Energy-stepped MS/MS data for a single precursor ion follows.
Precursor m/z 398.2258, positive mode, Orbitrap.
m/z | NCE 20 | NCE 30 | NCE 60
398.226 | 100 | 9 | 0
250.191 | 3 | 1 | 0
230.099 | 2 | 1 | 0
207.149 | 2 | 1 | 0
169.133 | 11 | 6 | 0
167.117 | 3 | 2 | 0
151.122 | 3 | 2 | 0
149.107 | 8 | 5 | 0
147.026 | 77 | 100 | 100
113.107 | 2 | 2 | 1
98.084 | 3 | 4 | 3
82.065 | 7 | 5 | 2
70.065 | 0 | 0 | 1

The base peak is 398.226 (C23H32N3OS+) when the collision energy is low and 147.026 (C9H7S+) when it is high.
- Anyone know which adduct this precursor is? [M+H]+
- From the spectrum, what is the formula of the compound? C23H31N3OS
- Candidate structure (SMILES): CN1CCN(CC#CCOC2CCN(Cc3csc4ccccc34)CC2)CC1
- Best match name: 1-[4-({1-[(1-benzothiophen-3-yl)methyl]piperidin-4-yl}oxy)but-2-yn-1-yl]-4-methylpiperazine
